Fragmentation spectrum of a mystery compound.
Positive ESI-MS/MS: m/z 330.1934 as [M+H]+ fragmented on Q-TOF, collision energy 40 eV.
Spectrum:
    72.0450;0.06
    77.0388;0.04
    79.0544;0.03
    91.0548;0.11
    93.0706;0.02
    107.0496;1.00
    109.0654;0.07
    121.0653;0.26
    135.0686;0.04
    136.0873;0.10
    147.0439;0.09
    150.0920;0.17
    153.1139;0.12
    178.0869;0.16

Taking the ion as [M+H]+, the neutral mass is 330.1934 - 1.0073 = 329.1861 Da.
formula_candidates=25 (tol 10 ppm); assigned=C17H23N5O2; error=+2.9 ppm; rdbe=9
With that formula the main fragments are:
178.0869 C10H12NO2+, loss of C7H12N4
153.1139 C7H13N4+, loss of C10H11NO2
150.0920 C9H12NO+, loss of C8H12N4O
147.0439 C9H7O2+, loss of C8H17N5
136.0873 C7H10N3+, loss of C10H14N2O2
121.0653 C8H9O+, loss of C9H15N5O
109.0654 C7H9O+, loss of C10H15N5O
107.0496 C7H7O+, loss of C10H17N5O
91.0548 C7H7+, loss of C10H17N5O2; benzyl/tropylium
Annotation: CNC(=O)COc1ccccc1CNC1CCc2nc(C)nn2C1, C17H23N5O2
